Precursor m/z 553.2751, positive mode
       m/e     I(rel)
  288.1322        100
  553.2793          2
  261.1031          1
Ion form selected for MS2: [2M+Na]+
Neutral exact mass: 265.1426
Proposed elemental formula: C13H19N3O3
Peak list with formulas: 288.1322 C13H19N3NaO3+
Instrument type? Bruker timsTOF Pro 2
Collision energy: stepped 20/40/60 eV
CCS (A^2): 285.2
